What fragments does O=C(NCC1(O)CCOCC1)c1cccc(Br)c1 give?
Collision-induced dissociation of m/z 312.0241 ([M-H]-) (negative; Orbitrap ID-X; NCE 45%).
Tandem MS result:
41.998  137 "CNO-"
78.918  999 "Br-"
197.955  72 "C7H5BrNO-"
211.971  21 "C8H7BrNO-"
312.023  61 "C13H15BrNO3-"
